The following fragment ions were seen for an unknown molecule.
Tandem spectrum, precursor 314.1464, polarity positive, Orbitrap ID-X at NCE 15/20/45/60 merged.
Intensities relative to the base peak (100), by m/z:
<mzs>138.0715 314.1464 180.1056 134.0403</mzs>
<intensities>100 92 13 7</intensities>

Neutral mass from [M+H]+: 314.1464 - 1.0073 = 313.1391 Da.
Candidates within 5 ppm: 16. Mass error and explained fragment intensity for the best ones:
C18H17F2N3 +0.2 ppm, 100%
C8H15F4N9 +1.5 ppm, 94%
C15H18F3N3O -3.4 ppm, 100%
Fragment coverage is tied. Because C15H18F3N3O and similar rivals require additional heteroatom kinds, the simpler C18H17F2N3 is chosen (+0.2 ppm; RDBE 11).
Peak-by-peak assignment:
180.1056 C10H13FN2+, loss of C8H5FN
138.0715 C8H9FN+, loss of C10H9FN2
134.0403 C8H5FN+, loss of C10H13FN2
The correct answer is 3-fluoro-4-{[4-(2-fluorophenyl)piperazin-1-yl]methyl}benzonitrile, C18H17F2N3, SMILES N#Cc1ccc(CN2CCN(c3ccccc3F)CC2)c(F)c1.
